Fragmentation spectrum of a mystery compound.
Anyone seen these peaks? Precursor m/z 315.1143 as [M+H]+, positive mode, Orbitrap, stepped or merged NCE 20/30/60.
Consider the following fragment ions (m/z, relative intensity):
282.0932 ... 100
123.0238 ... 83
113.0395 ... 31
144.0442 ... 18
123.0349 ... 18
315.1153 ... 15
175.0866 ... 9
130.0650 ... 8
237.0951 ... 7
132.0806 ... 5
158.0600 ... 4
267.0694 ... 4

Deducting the [M+H]+ adduct from the precursor gives 315.1143 - 1.0073 = 314.1070 Da.
The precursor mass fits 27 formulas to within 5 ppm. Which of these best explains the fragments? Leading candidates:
C10H15FN8OS -1.1 ppm, 91%
C17H15FN2O3 +1.1 ppm, 94%
C14H16F2N2O4 -2.5 ppm, 90%
C12H16ClFN6O +3.8 ppm, 91%
m/z 237.0951 -> C16H12FN+ (from C17H15FN2O3); no match within C10H15FN8OS.
Chosen: C17H15FN2O3. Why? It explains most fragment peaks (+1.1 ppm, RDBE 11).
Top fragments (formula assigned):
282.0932 C17H13FNO2+, loss of H3NO
237.0951 C16H12FN+, loss of CH4NO3
175.0866 C10H11N2O+, loss of C7H5FO2
158.0600 C10H8NO+, loss of C7H8FNO2
132.0806 C9H10N+, loss of C8H6FNO3
130.0650 C9H8N+, loss of C8H8FNO3
123.0238 C7H4FO+, loss of C10H12N2O2
Assign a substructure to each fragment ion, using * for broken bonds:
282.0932 *C(=O)C=Cc1cc(C=CC(=O)c2cccc(F)c2)cn1C
175.0866 *C=Cc1cc(C=CC(=O)N*)n(C)c1
132.0806 *C=Cc1cc(C=C*)n(C)c1
130.0650 *C=Cc1cc(C=C*)n(C)c1
ID: N(O)C(=O)C=Cc1cc(C=CC(=O)c2cccc(F)c2)cn1C  FORMULA: C17H15FN2O3
